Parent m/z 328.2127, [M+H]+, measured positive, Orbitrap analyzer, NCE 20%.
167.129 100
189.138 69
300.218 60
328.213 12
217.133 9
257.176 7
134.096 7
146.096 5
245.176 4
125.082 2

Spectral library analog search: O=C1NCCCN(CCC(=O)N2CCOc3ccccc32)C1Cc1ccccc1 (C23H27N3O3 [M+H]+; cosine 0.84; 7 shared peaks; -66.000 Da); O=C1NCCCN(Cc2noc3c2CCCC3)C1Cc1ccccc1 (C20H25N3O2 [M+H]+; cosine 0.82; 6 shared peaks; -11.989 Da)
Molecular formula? C18H25N5O
Fragment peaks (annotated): 300.218 C17H26N5+, 257.176 C15H21N4+, 245.176 C14H21N4+, 217.133 C13H17N2O+, 189.138 C12H17N2+, 167.129 C8H15N4+, 146.096 C10H12N+, 134.096 C9H12N+
Substructures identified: lactam, tertiary amine, benzene ring
Deduced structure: CC(C)n1ncnc1CN1CCCNC(=O)C1Cc1ccccc1
